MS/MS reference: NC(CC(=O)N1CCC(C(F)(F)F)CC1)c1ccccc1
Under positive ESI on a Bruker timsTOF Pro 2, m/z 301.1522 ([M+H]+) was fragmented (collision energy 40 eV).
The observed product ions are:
strong (>30%): 180.064 [C7H9F3NO+] 117.052 [C6H7F2+] 97.046 118.047 [C5H6F2N+] 138.053 [C5H7F3N+]
medium (5-30%): 137.058 [C6H8F3+] 106.066 152.069 [C6H9F3N+] 77.021 [C3H3F2+] 196.096 [C8H13F3NO+] 77.040
weak (<5%): 160.058 [C7H8F2NO+] 131.050 [C9H7O+] 154.084 [C6H11F3N+] 242.116 [C13H15F3N+]
Collision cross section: 171.0
